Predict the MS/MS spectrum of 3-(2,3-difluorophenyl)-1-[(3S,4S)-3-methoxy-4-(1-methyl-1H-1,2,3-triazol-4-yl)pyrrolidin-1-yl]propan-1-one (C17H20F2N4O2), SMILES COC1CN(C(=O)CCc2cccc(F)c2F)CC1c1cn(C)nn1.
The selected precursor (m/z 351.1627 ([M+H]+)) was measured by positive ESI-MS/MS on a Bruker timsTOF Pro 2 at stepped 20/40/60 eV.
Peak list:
m/z 183.125; relInt 100,
m/z 351.164; relInt 62,
m/z 108.069; relInt 25,
m/z 141.052; relInt 21,
m/z 126.092; relInt 13,
m/z 94.066; relInt 11,
m/z 107.061; relInt 7,
m/z 101.039; relInt 7
